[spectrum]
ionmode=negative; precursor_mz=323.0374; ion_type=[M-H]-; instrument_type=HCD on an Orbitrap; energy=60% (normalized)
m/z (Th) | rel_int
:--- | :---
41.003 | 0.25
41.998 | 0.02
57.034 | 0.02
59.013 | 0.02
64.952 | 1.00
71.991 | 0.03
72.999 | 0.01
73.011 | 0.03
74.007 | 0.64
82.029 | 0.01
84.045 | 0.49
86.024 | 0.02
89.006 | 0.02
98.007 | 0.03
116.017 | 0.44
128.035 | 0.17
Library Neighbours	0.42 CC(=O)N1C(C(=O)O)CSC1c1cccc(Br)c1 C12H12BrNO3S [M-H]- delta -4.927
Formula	C10H16N2O6S2
Fragments	84.045 C4H6NO-; 74.007 C2H4NS-; 64.952 HS2-
Groups	carboxylic acid; amide
Smiles	N(C(C)=O)C(CSSCC(NC(C)=O)C(=O)O)C(=O)O
Name	N,N'-Diacetyl-L-cystine
